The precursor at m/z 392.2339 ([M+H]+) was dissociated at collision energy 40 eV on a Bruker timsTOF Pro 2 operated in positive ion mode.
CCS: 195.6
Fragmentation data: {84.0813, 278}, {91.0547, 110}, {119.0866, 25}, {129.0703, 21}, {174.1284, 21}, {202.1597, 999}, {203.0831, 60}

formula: C24H29N3O2
name: 1-ethyl-2-{[2-(1-phenylpropyl)pyrrolidin-1-yl]methyl}-1H-1,3-benzodiazole-5-carboxylic acid
smiles: CCC(c1ccccc1)C1CCCN1Cc1nc2cc(C(=O)O)ccc2n1CC
